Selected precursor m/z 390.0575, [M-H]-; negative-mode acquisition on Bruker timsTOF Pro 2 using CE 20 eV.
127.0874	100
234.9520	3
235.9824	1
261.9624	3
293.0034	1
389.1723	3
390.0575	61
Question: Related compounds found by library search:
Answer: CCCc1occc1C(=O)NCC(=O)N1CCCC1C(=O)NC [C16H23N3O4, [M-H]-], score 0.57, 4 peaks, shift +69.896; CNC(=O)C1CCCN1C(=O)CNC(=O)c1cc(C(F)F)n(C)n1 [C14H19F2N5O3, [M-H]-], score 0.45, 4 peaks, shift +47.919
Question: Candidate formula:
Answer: C16H18BrN5O2
Question: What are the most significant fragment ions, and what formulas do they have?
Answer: 127.0874 C6H11N2O-
Question: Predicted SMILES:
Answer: C(N)(=O)C1CC(N(C)C(=O)Nc2cnn(-c3ccccc3Br)c2)C1
